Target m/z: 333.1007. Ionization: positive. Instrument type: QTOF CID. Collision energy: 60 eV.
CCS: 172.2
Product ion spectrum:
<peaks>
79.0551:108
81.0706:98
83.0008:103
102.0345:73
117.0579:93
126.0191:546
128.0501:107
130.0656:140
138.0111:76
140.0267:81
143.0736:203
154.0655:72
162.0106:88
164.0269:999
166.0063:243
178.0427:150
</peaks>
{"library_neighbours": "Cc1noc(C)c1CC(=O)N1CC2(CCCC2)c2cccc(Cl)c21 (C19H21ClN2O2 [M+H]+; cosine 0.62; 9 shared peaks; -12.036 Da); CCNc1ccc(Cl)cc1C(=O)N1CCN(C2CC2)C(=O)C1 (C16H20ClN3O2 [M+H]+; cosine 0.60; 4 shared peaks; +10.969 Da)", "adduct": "[M+H]+", "formula": "C17H17ClN2O3", "smiles": "COc1cc(C(=O)N2CC3(CCCC3)c3cccc(Cl)c32)on1"}
